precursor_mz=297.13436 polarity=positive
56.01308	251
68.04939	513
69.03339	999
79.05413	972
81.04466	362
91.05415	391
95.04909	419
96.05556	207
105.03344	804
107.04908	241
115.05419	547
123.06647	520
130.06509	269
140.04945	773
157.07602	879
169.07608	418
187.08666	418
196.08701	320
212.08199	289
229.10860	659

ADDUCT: [M+H]+
FORMULA: C16H16N4O2
SMILES: OC(c1ccccc1)c1cnn(Cc2noc(C3CC3)n2)c1
INSTRUMENT: Orbitrap ID-X
COLLISION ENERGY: NCE 60
